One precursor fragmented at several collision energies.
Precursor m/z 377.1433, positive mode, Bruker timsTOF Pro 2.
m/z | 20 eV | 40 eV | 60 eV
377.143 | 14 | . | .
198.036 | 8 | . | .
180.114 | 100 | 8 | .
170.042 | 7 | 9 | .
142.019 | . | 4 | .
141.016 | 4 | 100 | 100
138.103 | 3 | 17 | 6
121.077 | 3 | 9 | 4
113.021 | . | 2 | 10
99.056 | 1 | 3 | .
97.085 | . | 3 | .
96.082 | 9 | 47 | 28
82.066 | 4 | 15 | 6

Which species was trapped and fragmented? [M+H]+. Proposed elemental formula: C18H18F2N4O3. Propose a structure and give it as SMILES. Cc1nnc(C23CCC2CCN3C(=O)CNC(=O)c2ccc(F)cc2F)o1.
